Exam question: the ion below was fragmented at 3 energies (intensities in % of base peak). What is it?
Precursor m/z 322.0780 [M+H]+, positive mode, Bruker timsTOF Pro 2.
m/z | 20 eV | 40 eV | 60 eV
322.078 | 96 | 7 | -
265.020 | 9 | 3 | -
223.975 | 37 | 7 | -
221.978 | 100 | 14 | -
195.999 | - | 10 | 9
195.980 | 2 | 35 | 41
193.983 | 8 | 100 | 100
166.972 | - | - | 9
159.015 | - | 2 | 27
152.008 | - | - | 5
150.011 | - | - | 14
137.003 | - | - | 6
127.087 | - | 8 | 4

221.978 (C10H5ClNOS+) dominates at low energy and 193.983 (C9H5ClNS+) at high energy.
Chemical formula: C15H16ClN3OS
Write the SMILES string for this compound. CC1CNCCN1C(=O)c1cnc(-c2ccccc2Cl)s1
